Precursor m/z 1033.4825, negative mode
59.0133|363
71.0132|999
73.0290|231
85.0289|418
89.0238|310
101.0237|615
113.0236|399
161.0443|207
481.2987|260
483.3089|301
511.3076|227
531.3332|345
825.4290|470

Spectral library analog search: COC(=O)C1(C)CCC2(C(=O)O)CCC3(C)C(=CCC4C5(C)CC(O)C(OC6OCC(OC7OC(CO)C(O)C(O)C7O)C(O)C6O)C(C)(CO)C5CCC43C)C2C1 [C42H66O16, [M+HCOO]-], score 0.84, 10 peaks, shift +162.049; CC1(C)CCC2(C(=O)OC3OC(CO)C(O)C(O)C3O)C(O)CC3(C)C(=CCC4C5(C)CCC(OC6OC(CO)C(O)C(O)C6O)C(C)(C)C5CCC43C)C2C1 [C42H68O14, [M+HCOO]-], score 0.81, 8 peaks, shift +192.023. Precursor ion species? [M+HCOO]-. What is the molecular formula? C48H76O21. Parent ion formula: C49H77O23-. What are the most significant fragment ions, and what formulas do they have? 113.0236 C5H5O3-; 101.0237 C4H5O3-; 85.0289 C4H5O2-; 71.0132 C3H3O2-; 59.0133 C2H3O2-. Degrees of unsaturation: 11. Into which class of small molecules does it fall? Lipids and lipid-like molecules / Prenol lipids. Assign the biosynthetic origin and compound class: Terpenoids; Triterpenoids. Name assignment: Esculentoside H. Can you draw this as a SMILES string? COC(=O)C1(C)CCC2(C(=O)OC3OC(CO)C(O)C(O)C3O)CCC3(C)C(=CCC4C5(C)CC(O)C(OC6OCC(OC7OC(CO)C(O)C(O)C7O)C(O)C6O)C(C)(CO)C5CCC43C)C2C1. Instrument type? Orbitrap ID-X. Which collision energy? NCE 15/20/60 merged.
